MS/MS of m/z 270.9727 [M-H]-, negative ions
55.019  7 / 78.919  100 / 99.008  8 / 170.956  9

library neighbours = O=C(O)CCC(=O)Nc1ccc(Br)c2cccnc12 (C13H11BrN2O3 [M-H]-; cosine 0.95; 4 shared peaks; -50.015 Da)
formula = C9H9BrN2O3
class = Organic nitrogen compounds > Organonitrogen compounds > N-arylamides
smiles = N(C(=O)CCC(=O)O)c1ccc(Br)cn1
name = Bikinin
instrument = Orbitrap ID-X
collision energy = NCE 60
